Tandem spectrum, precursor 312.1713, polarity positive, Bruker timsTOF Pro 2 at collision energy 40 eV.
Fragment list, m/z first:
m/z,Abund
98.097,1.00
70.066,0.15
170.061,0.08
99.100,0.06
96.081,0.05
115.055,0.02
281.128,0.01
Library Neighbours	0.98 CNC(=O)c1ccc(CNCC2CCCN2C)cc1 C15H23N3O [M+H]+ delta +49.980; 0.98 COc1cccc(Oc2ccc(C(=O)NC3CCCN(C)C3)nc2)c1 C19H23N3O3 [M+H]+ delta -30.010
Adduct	[M+H]+
Neutral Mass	311.1634
Formula	C18H21N3O2
Groups	amide; tertiary amine; benzene ring; pyridine; piperidine
Smiles	CN1CCCC(NC(=O)c2ccc(Oc3ccccc3)cn2)C1
